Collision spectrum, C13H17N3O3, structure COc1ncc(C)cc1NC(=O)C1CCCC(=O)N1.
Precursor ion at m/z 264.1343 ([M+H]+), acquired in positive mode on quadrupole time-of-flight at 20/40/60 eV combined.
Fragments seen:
# major (> 30 %)
98.060; 124.064; 139.087
# moderate (5–30 %)
70.066; 95.061; 96.068; 232.109; 264.135
